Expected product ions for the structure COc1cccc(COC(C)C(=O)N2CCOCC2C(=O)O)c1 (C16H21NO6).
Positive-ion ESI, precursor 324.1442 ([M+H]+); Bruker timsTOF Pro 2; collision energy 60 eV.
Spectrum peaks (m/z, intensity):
Strong (over 30%) at m/z 77.038; 91.054; 121.065.
Medium (5 to 30%) at m/z 65.039; 78.046; 106.041.
